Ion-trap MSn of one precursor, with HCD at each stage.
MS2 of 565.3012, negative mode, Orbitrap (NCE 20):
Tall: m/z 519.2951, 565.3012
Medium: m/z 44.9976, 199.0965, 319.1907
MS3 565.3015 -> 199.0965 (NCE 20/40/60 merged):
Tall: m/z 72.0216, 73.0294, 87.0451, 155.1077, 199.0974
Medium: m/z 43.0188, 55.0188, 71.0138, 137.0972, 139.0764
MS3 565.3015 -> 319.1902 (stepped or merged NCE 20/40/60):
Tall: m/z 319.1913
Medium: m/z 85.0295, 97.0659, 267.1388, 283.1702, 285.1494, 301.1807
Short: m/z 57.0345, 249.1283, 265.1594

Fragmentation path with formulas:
C30H45O10- -(C20H30O6)-> C10H15O4-
C30H45O10- -(C11H18O6)-> C19H27O4-
Q: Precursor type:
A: [M+HCOO]-
Q: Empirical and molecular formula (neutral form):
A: C29H44O8
Q: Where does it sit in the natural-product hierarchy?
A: Terpenoids / Steroids / Ecdysteroids
Q: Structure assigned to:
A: Cyasterone
Q: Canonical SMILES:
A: CC1OC(=O)C(C)C1CC(O)C(C)(O)C1CCC2(O)C3=CC(=O)C4CC(O)C(O)CC4(C)C3CCC12C
Q: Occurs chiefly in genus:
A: Ajuga
